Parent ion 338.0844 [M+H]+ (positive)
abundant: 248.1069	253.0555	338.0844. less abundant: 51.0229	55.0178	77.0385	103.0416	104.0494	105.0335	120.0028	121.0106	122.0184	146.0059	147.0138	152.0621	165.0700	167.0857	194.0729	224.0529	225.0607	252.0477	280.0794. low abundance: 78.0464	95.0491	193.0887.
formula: C19H15NO3S
smiles: O=C1OCCC1Sc1nc(-c2ccccc2)c(-c2ccccc2)o1
instrument: Orbitrap ID-X, MSn scans merged into one pseudo-MS2
collision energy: merged NCE 20/40/45/60
